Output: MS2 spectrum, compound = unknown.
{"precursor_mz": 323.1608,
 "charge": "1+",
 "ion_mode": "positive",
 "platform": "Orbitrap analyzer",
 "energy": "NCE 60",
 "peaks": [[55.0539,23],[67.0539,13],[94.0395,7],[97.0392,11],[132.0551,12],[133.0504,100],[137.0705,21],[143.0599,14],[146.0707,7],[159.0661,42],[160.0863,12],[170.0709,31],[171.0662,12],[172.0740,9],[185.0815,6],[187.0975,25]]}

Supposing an [M+H]+ ion, M works out to 323.1608 - 1.0073 = 322.1535 Da.
A 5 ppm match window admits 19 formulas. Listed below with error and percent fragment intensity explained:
C9H22N8O3S -0.1 ppm, 35%
C9H19F5N6O -1.6 ppm, 27%
C16H22N2O5 +2.0 ppm, 24%
C17H18N6O -2.1 ppm, 100%
C9H20ClFN10 -3.0 ppm, 33%
Formula C17H18N6O matches the most product ion signal (-2.1 ppm, 12 rings plus double bonds).
The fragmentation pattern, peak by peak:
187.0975 C10H11N4+, loss of C7H8N2O
170.0709 C10H8N3+, loss of C7H11N3O
159.0661 C8H7N4+, loss of C9H12N2O
133.0504 C6H5N4+, loss of C11H14N2O
55.0539 C4H7+, loss of C13H12N6O
Identified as N#Cc1nccnc1N1CCC(COc2ccc(C3CC3)nn2)C1 (molecular formula C17H18N6O).
